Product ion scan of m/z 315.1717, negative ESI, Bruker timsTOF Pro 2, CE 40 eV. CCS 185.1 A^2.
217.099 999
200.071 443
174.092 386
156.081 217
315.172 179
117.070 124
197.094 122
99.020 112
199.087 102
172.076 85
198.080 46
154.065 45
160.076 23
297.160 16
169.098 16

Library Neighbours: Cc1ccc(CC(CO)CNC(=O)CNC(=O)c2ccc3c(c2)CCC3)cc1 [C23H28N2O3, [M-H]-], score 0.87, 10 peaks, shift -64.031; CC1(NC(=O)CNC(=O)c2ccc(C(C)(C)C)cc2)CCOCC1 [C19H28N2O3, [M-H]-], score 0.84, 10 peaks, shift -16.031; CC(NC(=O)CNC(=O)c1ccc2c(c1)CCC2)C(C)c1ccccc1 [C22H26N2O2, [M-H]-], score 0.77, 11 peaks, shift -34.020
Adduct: [M-H]-
Neutral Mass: 316.1787
Formula: C18H24N2O3
Fragments: 217.099 C12H13N2O2-, 200.071 C12H10NO2-, 174.092 C11H12NO-, 156.081 C11H10N-, 117.070 C9H9-
Groups: amide; alcohol; benzene ring
Smiles: O=C(CNC(=O)c1ccc2c(c1)CCC2)NCC1CCCC1O
